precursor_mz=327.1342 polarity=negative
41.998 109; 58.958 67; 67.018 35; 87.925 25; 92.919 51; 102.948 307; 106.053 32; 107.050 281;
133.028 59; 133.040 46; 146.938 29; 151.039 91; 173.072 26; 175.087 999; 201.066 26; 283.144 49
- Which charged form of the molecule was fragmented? [M-H]-
- Which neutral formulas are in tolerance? C10H24N4O6S (-0.5 ppm), C12H21N6O3P (+0.6 ppm), C19H21FN2S (+1.6 ppm), C18H20N2O4 (-2.5 ppm), C11H20N8O2S (-4.6 ppm); 25 CHNOPSFCl formulas within 5 ppm
- What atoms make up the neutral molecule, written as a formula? C18H20N2O4
- Ion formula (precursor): C18H19N2O4-
- Enter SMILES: O=C(O)C1CC=CCC1C(=O)Nc1ccc(N2CCCC2=O)cc1
- MS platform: Orbitrap ID-X
- CE: NCE 60
